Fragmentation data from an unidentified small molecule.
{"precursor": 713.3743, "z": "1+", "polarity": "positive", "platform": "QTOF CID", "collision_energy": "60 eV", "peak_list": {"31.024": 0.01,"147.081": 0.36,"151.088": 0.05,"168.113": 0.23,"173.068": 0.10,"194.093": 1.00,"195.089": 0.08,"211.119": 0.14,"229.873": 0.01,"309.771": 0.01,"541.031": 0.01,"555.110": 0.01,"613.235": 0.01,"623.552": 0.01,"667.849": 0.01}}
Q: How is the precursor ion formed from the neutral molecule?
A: [2M+H]+
Q: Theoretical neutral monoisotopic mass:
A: 356.1848
Q: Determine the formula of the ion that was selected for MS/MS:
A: C38H49N8O6+
Q: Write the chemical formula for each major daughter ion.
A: 194.093 C9H12N3O2+, 168.113 C8H14N3O+, 147.081 C10H11O+
Q: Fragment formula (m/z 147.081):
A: C10H11O+
Q: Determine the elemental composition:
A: C19H24N4O3
Q: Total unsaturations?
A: 10
Q: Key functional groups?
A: methoxy; urea; benzene ring; piperidine
Q: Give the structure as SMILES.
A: COc1cccc2c1CCC2NC(=O)N1CCC(c2nc(C)no2)CC1
Q: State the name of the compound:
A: N-(4-methoxy-2,3-dihydro-1H-inden-1-yl)-4-(3-methyl-1,2,4-oxadiazol-5-yl)piperidine-1-carboxamide
